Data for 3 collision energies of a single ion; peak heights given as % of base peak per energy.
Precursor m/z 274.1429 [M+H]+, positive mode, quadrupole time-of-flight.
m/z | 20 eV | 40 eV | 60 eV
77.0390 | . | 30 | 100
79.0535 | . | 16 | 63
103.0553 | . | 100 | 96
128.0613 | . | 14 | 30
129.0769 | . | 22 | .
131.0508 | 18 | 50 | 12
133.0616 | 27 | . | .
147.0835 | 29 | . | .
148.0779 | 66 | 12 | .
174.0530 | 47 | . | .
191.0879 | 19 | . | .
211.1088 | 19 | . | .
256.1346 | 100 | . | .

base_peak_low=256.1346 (C16H18NO2+); base_peak_high=77.0390 (C6H5+)
1. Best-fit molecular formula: C16H19NO3
2. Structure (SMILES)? c1cc(CCNC(=O)C2CC2C2CC2)cc(C(=O)O)c1
